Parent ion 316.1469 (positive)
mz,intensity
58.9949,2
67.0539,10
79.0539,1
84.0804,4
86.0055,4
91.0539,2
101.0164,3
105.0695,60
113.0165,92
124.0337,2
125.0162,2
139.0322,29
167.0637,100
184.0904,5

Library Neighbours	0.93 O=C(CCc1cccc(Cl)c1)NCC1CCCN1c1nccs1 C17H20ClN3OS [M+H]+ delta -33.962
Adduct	[M+H]+
Formula	C17H21N3OS
Fragments	184.0904 C8H14N3S+, 167.0637 C8H11N2S+, 139.0322 C6H7N2S+, 113.0165 C4H5N2S+, 105.0695 C8H9+, 86.0055 C3H4NS+, 84.0804 C5H10N+, 67.0539 C5H7+
Smiles	Cc1cccc(CC(=O)NCC2CCCN2c2nccs2)c1
Instrument	Orbitrap ID-X
Collision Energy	NCE 60
